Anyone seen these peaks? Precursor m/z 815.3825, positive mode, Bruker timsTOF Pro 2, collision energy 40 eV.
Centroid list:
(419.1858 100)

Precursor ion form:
[2M+Na]+
What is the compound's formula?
C22H25FN4O2
Total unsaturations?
12
